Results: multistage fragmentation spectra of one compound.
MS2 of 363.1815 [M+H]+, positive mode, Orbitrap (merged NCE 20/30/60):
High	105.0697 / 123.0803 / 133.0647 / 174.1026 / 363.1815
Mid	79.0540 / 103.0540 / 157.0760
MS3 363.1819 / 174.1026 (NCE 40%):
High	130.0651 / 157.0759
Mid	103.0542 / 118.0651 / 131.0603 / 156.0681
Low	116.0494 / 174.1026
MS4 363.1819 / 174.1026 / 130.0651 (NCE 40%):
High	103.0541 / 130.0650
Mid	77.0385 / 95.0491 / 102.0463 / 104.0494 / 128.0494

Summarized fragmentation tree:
C21H23N4O2+, minus C11H11NO2 gives C10H12N3+, minus CH4N2 gives C9H8N+
1. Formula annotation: C21H22N4O2
2. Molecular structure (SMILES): c1(-n2ccnc2)ccccc1CNC(=O)CNC(=O)c1cc(C)cc(C)c1
